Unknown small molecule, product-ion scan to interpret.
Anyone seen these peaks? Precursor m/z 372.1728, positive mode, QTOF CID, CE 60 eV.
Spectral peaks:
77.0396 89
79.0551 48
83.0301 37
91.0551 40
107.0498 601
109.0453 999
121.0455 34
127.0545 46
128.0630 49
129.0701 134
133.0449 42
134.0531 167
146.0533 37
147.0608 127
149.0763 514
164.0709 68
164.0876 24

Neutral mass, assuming [M+H]+: 372.1728 - 1.0073 = 371.1655 Da.
Within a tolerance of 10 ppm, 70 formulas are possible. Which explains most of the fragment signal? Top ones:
C17H23F2N3O4 -0.4 ppm, 100%
C13H22FN9OS +0.9 ppm, 100%
C18H27FNO4P -1.8 ppm, 100%
C20H22FN3O3 +2.7 ppm, 100%
C15H23ClFN7O +5.0 ppm, 100%
Candidates C20H22FN3O3 and C17H23F2N3O4 explain the spectrum equally; C20H22FN3O3 is correct (+2.7 ppm, RDBE 11).
How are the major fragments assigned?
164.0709 C9H10NO2+, loss of C11H13FN2O
149.0763 C10H10F+, loss of C10H13N3O3
147.0608 C10H8F+, loss of C10H15N3O3
134.0531 C9H7F+, loss of C11H16N3O3
129.0701 C10H9+, loss of C10H14FN3O3
127.0545 C10H7+, loss of C10H16FN3O3
109.0453 C7H6F+, loss of C13H17N3O3; fluorobenzyl
These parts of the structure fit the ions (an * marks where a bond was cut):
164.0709 *Cc1cccc(OCC(N)=O)c1
149.0763 *CCCC(*)c1cccc(F)c1
147.0608 *CCCC(*)c1cccc(F)c1
134.0531 *CCC(*)c1cccc(F)c1
Answer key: N-{[3-(carbamoylmethoxy)phenyl]methyl}-2-(3-fluorophenyl)pyrrolidine-1-carboxamide (C20H22FN3O3); SMILES NC(=O)COc1cccc(CNC(=O)N2CCCC2c2cccc(F)c2)c1
